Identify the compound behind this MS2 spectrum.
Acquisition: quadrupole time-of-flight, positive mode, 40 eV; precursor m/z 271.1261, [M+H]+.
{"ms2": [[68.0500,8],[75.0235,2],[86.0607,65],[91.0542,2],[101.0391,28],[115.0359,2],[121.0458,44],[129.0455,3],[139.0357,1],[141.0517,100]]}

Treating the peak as [M+H]+ leaves a neutral of 271.1261 - 1.0073 = 270.1188 Da.
Formula: C13H16F2N2O2, +3.1 ppm, RDBE 6 (one of 21 candidates at 10 ppm).
Fragment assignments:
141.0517 C8H7F2+, loss of C5H10N2O2
101.0391 C8H5+, loss of C5H12F2N2O2
86.0607 C4H8NO+, loss of C9H9F2NO
68.0500 C4H6N+, loss of C9H11F2NO2
Possible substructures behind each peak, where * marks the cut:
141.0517 *C(C)c1ccc(F)cc1F
86.0607 *C1CC(O)CN1
68.0500 *C1CNC(*)C1
Note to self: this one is CC(NC(=O)C1CC(O)CN1)c1ccc(F)cc1F, C13H16F2N2O2.
